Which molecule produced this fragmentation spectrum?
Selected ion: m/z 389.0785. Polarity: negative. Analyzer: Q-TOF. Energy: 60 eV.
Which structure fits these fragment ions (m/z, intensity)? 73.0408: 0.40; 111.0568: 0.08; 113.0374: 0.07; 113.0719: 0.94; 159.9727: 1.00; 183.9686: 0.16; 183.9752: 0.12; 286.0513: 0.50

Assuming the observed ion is [M+HCOO]-, M is 389.0785 - 44.9982 = 344.0803 Da.
formula_candidates=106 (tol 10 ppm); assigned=C14H18Cl2N4O2; error=-1.1 ppm; rdbe=7
Peak-by-peak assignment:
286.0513 C12H14Cl2N3O-, loss of C3H5NO3
183.9752 C8H4Cl2N-, loss of C7H15N3O4
159.9727 C6H4Cl2N-, loss of C9H15N3O4
113.0719 C5H9N2O-, loss of C10H10Cl2N2O3
113.0374 C4H5N2O2-, loss of C11H14Cl2N2O2
111.0568 C5H7N2O-, loss of C10H12Cl2N2O3
73.0408 C2H5N2O-, loss of C13H14Cl2N2O3
Structure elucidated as CNC(=O)NCC(=O)NC1CCN(c2ccc(Cl)cc2Cl)C1; its formula is C14H18Cl2N4O2.
Record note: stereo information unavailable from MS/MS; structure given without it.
